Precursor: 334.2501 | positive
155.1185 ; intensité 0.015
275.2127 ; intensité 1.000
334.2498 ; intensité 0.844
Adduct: [M+H]+
Formula: C19H31N3O2
Precursor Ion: C19H32N3O2+
Fragments: 275.2127 C17H27N2O+
Rdbe: 6
Smiles: NC(=O)CC1CCCCN1CC(=O)NC1C2CC3CC(C2)CC1C3
Instrument: Bruker timsTOF Pro 2
Collision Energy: 20 eV
Ccs: 189.4
